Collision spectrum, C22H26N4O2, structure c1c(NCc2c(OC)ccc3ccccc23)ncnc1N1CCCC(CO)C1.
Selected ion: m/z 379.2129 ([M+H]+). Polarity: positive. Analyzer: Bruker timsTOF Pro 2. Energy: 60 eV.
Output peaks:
Intense: m/z 141.0704 [C11H9+]
Moderate: m/z 115.0548 [C9H7+],171.0812 [C12H11O+],221.1403 [C11H17N4O+]
Faint: m/z 95.0610,128.0625 [C10H8+],143.0863 [C11H11+]
CCS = 195.2
